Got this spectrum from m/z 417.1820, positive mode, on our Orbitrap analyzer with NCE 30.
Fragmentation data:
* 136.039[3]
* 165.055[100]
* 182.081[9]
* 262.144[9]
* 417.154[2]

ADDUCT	[M+H]+
CANDIDATE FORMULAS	C22H25FN2O5 (-0.1 ppm), C15H33N2O7PS (+0.3 ppm), C16H34FN2O3PS2 (+3.5 ppm), C17H34ClO7P (+4.0 ppm), C11H27ClFN10O2P (+4.5 ppm); 70 CHNOPSFCl formulas within 5 ppm
FORMULA	C22H25FN2O5
SMILES	c1cc(C(=O)NC2CCCC(OC(=O)Nc3ccc(F)cc3)C2)c(OC)cc1OC
